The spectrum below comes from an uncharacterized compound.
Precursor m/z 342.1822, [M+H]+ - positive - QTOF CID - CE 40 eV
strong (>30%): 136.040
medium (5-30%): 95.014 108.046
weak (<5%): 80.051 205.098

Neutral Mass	341.1739
Precursor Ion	C19H24N3O3+
Fragments	136.040 C7H6NO2+, 108.046 C6H6NO+
Formula	C19H23N3O3
Rdbe	10
Groups	amide, aniline nitrogen, benzene ring, pyridine, piperazine
Smiles	CCOc1ccccc1N1CCN(C(=O)c2ccc(=O)n(C)c2)CC1
